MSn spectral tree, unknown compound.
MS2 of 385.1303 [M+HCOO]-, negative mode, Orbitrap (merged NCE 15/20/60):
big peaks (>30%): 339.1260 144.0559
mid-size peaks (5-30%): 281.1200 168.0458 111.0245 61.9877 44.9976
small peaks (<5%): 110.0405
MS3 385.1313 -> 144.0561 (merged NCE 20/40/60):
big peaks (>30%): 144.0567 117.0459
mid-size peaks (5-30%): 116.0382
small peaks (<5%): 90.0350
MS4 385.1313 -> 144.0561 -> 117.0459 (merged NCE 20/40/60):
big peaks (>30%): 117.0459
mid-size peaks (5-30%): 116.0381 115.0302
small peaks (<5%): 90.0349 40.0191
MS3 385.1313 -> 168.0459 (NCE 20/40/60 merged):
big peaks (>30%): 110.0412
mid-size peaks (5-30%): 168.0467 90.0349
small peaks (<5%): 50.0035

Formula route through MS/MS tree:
C19H18FN4O4- -(C11H12FNO4)-> C8H6N3- -(CHN)-> C7H5N2-
{"formula": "C18H17FN4O2", "smiles": "c1nn(CCNC(=O)COc2ccc(F)cc2)cc1-c1ccncc1"}
